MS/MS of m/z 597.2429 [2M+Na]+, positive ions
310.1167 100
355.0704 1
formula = C15H17N3O3
precursor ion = C30H34N6NaO6+
instrument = Bruker timsTOF Pro 2
collision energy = stepped 20/40/60 eV
ccs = 245.1
